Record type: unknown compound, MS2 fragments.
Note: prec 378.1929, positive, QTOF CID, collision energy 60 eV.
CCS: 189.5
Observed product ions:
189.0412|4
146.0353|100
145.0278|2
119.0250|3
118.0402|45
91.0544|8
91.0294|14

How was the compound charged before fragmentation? [M+H]+. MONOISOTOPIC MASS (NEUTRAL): 377.1852. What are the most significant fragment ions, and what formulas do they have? 189.0412 C8H5N4O2+, 146.0353 C7H4N3O+, 118.0402 C6H4N3+, 91.0544 C7H7+. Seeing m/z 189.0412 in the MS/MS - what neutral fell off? C13H19N. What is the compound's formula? C21H23N5O2. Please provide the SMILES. n1ccc(C(=O)NCC2(Cc3ccccc3)CCCC2)n2ncc(C(N)=O)c12. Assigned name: N7-[(1-benzylcyclopentyl)methyl]pyrazolo[1,5-a]pyrimidine-3,7-dicarboxamide.
